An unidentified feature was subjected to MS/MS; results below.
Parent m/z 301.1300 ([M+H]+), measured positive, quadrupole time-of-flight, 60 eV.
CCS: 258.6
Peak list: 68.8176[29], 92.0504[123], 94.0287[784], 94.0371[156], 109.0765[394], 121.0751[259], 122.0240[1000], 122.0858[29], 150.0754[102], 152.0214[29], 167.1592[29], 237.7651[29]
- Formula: C15H16N4O3
- Please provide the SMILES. Cc1ccnc(NC(=O)CN(C)C(=O)c2ccc(O)nc2)c1
